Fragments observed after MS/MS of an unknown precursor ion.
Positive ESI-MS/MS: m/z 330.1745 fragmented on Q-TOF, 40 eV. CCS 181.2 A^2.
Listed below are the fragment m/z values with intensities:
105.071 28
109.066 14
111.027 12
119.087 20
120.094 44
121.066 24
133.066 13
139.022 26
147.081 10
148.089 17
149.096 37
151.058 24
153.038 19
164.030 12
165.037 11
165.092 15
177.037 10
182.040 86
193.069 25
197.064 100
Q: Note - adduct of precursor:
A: [M+H]+
Q: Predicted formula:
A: C16H27NO4S
Q: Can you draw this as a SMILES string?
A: S(=O)(=O)(NCCCO)c1cc(C(C)C)c(C)cc1OCCC
Q: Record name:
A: N-(3-hydroxypropyl)-4-methyl-5-(propan-2-yl)-2-propoxybenzene-1-sulfonamide
